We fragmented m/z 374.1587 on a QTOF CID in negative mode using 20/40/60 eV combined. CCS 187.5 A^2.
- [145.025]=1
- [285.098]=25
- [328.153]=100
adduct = [M+HCOO]-
neutral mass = 329.1603
formula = C17H22F3NO2
smiles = c1(C(NC(=O)C2CCOCC2)C(C)C)cccc(C(F)(F)F)c1
